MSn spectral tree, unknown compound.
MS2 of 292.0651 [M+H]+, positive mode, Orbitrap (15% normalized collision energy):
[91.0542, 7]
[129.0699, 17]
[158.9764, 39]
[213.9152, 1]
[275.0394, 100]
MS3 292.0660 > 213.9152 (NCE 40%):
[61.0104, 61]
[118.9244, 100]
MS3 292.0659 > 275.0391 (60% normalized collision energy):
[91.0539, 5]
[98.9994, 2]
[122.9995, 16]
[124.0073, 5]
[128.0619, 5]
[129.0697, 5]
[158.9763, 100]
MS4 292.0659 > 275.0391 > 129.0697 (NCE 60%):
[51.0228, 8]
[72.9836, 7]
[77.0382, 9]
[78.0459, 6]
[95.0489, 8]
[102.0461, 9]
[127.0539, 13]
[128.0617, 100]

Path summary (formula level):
C16H16Cl2N+ -(H3N)-> C16H13Cl2+ -(C6H4Cl2)-> C10H9+
Which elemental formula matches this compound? C16H15Cl2N. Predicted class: Benzenoids / Tetralins. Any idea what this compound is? Dasotraline. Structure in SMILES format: NC1CCC(c2ccc(Cl)c(Cl)c2)c2ccccc21.
